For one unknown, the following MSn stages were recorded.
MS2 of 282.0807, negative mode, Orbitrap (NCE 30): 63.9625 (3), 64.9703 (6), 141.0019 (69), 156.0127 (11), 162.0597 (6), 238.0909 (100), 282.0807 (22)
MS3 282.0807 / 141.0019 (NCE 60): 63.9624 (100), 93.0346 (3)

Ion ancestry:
C13H16NO4S-, minus C7H11NO2 gives C6H5O2S-
- Which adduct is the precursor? [M-H]-
- Formula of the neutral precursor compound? C13H17NO4S
- Elucidated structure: O=C(O)CC1CCCN(S(=O)(=O)c2ccccc2)C1
- What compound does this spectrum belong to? [1-(Phenylsulfonyl)piperidin-3-yl]acetic acid
